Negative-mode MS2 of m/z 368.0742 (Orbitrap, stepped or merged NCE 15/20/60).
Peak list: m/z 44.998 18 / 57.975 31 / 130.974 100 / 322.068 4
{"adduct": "[M+HCOO]-", "formula": "C14H17N3O2S2", "smiles": "CCOc1ccc(NC(=O)CCSc2nnc(C)s2)cc1"}
